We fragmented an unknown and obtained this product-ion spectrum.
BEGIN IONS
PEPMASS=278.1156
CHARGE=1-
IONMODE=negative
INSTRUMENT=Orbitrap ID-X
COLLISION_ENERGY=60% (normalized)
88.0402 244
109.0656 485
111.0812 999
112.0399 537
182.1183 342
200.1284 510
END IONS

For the [M+Cl]- case the neutral comes to 278.1156 - 34.9694 = 243.1462 Da.
Q: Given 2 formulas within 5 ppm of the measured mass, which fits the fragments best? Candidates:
C13H22FNS +2.1 ppm, 0%
C12H21NO4 -3.5 ppm, 100%
The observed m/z 111.0812 matches C7H11O-, which is contained in C12H21NO4 and absent from C13H22FNS.
Of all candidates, C12H21NO4 explains the product ions best (-3.5 ppm, RDBE 3).
Annotated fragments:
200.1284 C10H18NO3-, loss of C2H3ClO
182.1183 C10H16NO2-, loss of C2H5ClO2
112.0399 C5H6NO2-, loss of C7H15ClO2
111.0812 C7H11O-, loss of C5H10ClNO3
109.0656 C7H9O-, loss of C5H12ClNO3
Proposed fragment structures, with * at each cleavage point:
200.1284 *NC(C)C(=O)CCCCC(C)C(=O)O
112.0399 *C(=O)C(C)NC(C)=O
Predicted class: Fatty acids and conjugates
Answer: C12H21NO4, C(CCC(=O)C(C)NC(C)=O)CC(C)C(=O)O
